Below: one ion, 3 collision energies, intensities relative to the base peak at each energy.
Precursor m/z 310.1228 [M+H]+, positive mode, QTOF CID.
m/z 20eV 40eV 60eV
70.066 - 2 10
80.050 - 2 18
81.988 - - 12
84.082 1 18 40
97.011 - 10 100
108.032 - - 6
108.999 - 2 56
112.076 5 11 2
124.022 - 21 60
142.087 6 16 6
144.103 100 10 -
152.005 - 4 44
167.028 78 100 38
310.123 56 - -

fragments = 167.028 C7H7N2OS+, 152.005 C6H4N2OS+, 144.103 C7H14NO2+, 142.087 C7H12NO2+, 124.022 C6H6NS+, 112.076 C6H10NO+, 108.999 C5H3NS+, 84.082 C5H10N+
formula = C14H19N3O3S
smiles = COC(=O)C1CCCN(C(=O)Nc2ccc(SC)cn2)C1
name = methyl 1-{[5-(methylsulfanyl)pyridin-2-yl]carbamoyl}piperidine-3-carboxylate
